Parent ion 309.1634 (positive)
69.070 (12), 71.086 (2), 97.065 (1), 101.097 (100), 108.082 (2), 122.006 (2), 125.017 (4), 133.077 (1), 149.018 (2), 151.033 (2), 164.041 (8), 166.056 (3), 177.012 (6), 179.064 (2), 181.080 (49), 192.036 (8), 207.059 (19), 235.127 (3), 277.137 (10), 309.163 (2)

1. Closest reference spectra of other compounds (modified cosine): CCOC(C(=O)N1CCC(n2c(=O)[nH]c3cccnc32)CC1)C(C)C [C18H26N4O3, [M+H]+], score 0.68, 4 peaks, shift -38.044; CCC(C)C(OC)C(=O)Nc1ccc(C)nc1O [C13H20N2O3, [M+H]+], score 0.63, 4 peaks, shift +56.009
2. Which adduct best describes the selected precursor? [M+H]+
3. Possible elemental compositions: C16H24N2O2S (+0.9 ppm), C24H20 (-1.2 ppm), C15H26ClFO3 (+2.2 ppm), C13H26Cl2N4 (+8.7 ppm); 27 CHNOPSFCl formulas within 10 ppm
4. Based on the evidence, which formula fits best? C16H24N2O2S
5. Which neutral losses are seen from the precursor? CH4O (methanol) to 277.137
6. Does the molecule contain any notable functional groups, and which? amide, methoxy, nitrile, thiophene
7. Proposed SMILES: CCC(C)C(OC)C(=O)Nc1cc(C(C)(C)C)sc1C#N
8. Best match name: N-(5-tert-butyl-2-cyanothiophen-3-yl)-2-methoxy-3-methylpentanamide
9. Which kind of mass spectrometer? Bruker timsTOF Pro 2
10. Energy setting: stepped 20/40/60 eV
11. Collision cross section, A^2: 178.9
